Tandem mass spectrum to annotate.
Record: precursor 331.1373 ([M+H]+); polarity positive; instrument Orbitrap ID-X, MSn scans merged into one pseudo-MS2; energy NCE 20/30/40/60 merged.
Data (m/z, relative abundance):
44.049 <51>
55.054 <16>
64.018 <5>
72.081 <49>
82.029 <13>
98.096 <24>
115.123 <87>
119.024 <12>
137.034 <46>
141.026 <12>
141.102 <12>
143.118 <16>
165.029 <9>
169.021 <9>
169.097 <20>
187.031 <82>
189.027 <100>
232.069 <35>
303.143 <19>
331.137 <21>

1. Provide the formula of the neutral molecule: C14H17F3N4O2
2. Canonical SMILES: FC(F)(F)c1ccc(NC(=O)N2CCNC(=O)C2C(C)C)cn1
